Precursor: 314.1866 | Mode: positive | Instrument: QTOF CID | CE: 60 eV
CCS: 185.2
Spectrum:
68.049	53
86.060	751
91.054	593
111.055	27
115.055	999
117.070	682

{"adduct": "[M+H]+", "formula": "C18H23N3O2", "smiles": "CC(C)N1CCOC(c2noc(C3(c4ccccc4)CC3)n2)C1", "name": "2-[5-(1-phenylcyclopropyl)-1,2,4-oxadiazol-3-yl]-4-(propan-2-yl)morpholine"}
